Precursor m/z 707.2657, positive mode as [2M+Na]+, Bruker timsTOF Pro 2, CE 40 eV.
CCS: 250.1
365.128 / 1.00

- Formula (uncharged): C19H19FN2O3
